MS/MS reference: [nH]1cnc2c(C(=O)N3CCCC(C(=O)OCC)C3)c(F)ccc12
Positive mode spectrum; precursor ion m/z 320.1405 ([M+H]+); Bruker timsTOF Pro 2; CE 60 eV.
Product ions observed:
m/z: 135.0356 Int.: 100.0 C7H4FN2+, m/z: 163.0305 Int.: 73.6 C8H4FN2O+, m/z: 108.0247 Int.: 40.1, m/z: 115.0293 Int.: 4.1 C7H3N2+, m/z: 81.0140 Int.: 2.1, m/z: 88.0192 Int.: 2.0.
CCS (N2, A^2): 171.2
